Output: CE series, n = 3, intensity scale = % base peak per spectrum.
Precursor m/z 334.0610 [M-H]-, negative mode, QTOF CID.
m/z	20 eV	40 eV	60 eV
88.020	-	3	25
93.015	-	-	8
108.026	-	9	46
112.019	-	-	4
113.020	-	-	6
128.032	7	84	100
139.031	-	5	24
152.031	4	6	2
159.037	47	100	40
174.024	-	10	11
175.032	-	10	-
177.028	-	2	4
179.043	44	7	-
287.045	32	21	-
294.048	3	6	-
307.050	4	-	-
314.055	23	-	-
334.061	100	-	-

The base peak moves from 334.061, C16H8F4N3O-, at the lowest energy to 128.032, C6H4F2N-, at the highest.
FORMULA: C16H9F4N3O
SMILES: O=C(Nc1cc(F)ccc1F)c1cnn(-c2ccc(F)cc2F)c1
NAME: 1-(2,4-difluorophenyl)-N-(2,5-difluorophenyl)-1H-pyrazole-4-carboxamide
